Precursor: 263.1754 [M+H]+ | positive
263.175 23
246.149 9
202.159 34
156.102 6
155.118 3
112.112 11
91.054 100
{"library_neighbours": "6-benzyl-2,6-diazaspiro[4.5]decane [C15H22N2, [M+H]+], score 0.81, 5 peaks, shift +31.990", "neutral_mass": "262.1681", "candidate_formulas": "C15H22N2O2 (0.0 ppm), C8H22N8S (-2.6 ppm), C10H23ClN6 (+3.2 ppm), C12H23FN2O3 (-4.4 ppm)", "formula": "C15H22N2O2", "smiles": "CC1(C)CC(N)CN(C(=O)OCc2ccccc2)C1", "name": "Benzyl (S)-5-amino-3,3-dimethylpiperidine-1-carboxylate", "instrument": "Orbitrap ID-X", "collision_energy": "20% (normalized)"}
